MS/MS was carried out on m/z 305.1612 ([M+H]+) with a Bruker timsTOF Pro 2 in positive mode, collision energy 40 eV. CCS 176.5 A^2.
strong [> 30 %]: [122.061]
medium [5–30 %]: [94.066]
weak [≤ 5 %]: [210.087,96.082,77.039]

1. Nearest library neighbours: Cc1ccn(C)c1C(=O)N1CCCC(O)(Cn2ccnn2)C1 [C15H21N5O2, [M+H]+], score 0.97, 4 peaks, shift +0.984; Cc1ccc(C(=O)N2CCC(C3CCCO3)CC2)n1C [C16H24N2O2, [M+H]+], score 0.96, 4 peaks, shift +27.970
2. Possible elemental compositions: C7H22ClFN8O2 (+0.3 ppm), C15H20N4O3 (+1.3 ppm), C12H21FN4O4 (-2.5 ppm), C9H22F2N4O5 (-6.3 ppm), C13H17FN8 (-6.9 ppm); 20 CHNOPSFCl formulas within 10 ppm
3. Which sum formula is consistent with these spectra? C15H20N4O3
4. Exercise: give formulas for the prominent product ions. 122.061 C7H8NO+; 94.066 C6H8N+
5. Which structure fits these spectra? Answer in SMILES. Cc1ccn(C)c1C(=O)NCc1nnc(C2CCCOC2)o1
